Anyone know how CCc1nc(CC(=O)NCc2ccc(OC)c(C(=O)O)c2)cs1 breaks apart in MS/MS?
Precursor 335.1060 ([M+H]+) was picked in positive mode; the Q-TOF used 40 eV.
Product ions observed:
77.039 [0.04] C6H5+
105.034 [0.07] C7H5O+
126.037 [0.06] C6H8NS+
133.029 [0.82] C8H5O2+
164.070 [0.03] C9H10NO2+
165.055 [1.00] C9H9O3+
CCS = 171.4
